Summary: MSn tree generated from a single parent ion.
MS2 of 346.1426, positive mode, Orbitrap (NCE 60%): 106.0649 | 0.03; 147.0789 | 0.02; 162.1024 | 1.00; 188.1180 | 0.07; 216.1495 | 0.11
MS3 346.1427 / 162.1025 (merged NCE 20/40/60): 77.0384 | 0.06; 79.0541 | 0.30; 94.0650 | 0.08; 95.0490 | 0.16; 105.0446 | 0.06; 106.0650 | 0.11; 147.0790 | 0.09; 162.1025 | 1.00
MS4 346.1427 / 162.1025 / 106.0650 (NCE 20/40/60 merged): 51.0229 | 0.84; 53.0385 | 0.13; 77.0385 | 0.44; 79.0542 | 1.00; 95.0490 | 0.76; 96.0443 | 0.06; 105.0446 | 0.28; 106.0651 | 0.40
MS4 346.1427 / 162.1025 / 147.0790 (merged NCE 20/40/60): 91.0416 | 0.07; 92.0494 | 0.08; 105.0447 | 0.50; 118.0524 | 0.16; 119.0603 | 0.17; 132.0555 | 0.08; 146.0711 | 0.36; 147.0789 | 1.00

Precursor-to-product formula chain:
C17H21ClN5O+, minus C8H9ClN2O gives C9H12N3+, minus C2H4N2 gives C7H8N+
C17H21ClN5O+, minus C8H9ClN2O gives C9H12N3+, minus CH3 gives C8H9N3+
{"adduct": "[M+H]+", "formula": "C17H20ClN5O", "smiles": "C1CN(c2ncnc3c2CCCC3)CCC1Oc1ncc(Cl)cn1", "name": "4-{4-[(5-chloropyrimidin-2-yl)oxy]piperidin-1-yl}-5,6,7,8-tetrahydroquinazoline"}
